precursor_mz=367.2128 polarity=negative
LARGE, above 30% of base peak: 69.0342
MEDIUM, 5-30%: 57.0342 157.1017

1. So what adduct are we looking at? [M-H]-
2. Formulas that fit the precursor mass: C20H32O6 (+0.5 ppm), C13H32N6O4S (-1.4 ppm), C11H26F2N10O2 (-2.0 ppm), C19H27F3N4 (+3.5 ppm); 23 CHNOPSFCl formulas within 5 ppm
3. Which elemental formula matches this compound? C20H32O6
4. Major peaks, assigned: 157.1017 C12H13-, 69.0342 C4H5O-, 57.0342 C3H5O-
5. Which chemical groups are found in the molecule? carboxylic acid, alcohol
6. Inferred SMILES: C=C1CCC2C(C)(CO)C(O)CCC2(C)C1CC=C(C(=O)O)C(O)CO
7. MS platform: Orbitrap ID-X
8. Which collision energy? 60% (normalized)
